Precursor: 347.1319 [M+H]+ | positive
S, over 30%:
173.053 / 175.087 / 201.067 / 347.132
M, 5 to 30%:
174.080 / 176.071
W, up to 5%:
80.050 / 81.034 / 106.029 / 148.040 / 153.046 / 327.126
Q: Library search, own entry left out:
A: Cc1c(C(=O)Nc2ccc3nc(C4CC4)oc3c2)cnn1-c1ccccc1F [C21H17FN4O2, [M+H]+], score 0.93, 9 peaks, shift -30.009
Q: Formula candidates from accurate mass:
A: C13H28Cl2N2O2S (-0.7 ppm), C17H16F2N4O2 (+1.4 ppm), C15H22O9 (-5.1 ppm), C12H19FN6O3S (+6.6 ppm); 82 CHNOPSFCl formulas within 10 ppm
Q: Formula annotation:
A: C17H16F2N4O2
Q: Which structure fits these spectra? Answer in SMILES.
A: Cc1nn(CC(F)F)cc1C(=O)Nc1ccc2nc(C3CC3)oc2c1
Q: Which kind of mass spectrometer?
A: Bruker timsTOF Pro 2
Q: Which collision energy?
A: 40 eV
Q: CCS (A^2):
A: 190.2
